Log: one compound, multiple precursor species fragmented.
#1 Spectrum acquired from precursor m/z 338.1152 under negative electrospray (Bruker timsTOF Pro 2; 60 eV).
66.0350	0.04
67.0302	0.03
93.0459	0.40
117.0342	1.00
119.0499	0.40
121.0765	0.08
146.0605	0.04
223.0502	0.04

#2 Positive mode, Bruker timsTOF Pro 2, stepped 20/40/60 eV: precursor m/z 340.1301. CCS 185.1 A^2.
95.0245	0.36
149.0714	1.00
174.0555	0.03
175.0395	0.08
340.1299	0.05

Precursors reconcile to 339.1225 from 338.1152 as [M-H]-; 339.1228 from 340.1301 as [M+H]+.
FORMULA	C18H17N3O4
FRAGMENTS	from the [M-H]- precursor, 223.0502 C13H7N2O2-, 121.0765 C7H9N2-, 119.0499 C8H7O-, 117.0342 C8H5O-, 93.0459 C5H5N2-
SMILES	O=C(NCc1c(C(=O)O)oc2ccccc12)c1cnn(C2CCC2)c1
NAME	3-{[(1-cyclobutyl-1H-pyrazol-4-yl)formamido]methyl}-1-benzofuran-2-carboxylic acid
